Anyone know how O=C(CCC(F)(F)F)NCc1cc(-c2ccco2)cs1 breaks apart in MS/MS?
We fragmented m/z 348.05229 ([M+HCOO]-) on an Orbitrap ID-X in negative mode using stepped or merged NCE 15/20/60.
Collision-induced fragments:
{"ions": [[44.99765, 1.00], [302.04569, 0.44, "C13H11F3NO2S-"], [282.03948, 0.44, "C13H10F2NO2S-"], [262.03327, 0.30], [99.01194, 0.10], [112.01977, 0.09], [149.00580, 0.08], [214.03230, 0.07], [79.00570, 0.07], [242.02722, 0.05]]}
